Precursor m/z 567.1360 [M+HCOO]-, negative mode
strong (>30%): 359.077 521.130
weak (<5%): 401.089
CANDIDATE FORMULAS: C24H26O13 (+0.9 ppm), C19H29F3O11S (-0.9 ppm), C11H28Cl2F3N10O4P (+3.1 ppm); 284 CHNOPSFCl formulas within 5 ppm
FORMULA: C24H26O13
NP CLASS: Shikimates and Phenylpropanoids; Isoflavonoids
SMILES: COc1cc(-c2coc3cc(OC4OC(CO)C(O)C(O)C4O)c(OC)c(O)c3c2=O)cc(O)c1OC
NAME: Iridin
INSTRUMENT: Orbitrap ID-X
COLLISION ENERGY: 20% (normalized)
